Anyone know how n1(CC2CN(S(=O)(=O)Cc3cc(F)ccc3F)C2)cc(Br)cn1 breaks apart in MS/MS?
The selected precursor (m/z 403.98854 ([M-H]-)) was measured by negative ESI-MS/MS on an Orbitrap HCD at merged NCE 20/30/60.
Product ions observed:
large: 127.03579 [C7H5F2-]. medium: 403.98784 [C14H13BrF2N3O2S-] 336.01502 190.99747 144.93993 [C3H2BrN2-] 134.04051 63.96186 [O2S-]. small: 169.98358 154.04744 113.02062 [C6H3F2-] 107.02976 [C7H4F-] 78.91863 [Br-] 77.96487 [NO2S-] 64.97000 [HO2S-].
